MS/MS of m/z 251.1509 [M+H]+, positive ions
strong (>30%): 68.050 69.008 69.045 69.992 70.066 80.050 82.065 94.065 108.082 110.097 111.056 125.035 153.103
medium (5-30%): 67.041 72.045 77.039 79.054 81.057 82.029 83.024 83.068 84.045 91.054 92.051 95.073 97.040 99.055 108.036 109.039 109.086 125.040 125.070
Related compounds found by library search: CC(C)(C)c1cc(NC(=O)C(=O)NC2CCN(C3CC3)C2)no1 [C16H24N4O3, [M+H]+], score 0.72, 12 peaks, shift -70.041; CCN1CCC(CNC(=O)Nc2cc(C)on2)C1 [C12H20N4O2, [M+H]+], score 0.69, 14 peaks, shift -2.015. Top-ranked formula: C12H18N4O2. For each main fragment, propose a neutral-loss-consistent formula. 125.035 C5H5N2O2+; 111.056 C5H7N2O+; 110.097 C7H12N+; 108.082 C7H10N+; 94.065 C6H8N+; 80.050 C5H6N+; 69.045 C3H5N2+; 68.050 C4H6N+. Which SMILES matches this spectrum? Cc1cc(NC(=O)NC2CCN(C3CC3)C2)no1. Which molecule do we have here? 1-(1-cyclopropylpyrrolidin-3-yl)-3-(5-methyl-1,2-oxazol-3-yl)urea. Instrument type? Bruker timsTOF Pro 2. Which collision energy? 60 eV. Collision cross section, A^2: 155.7.
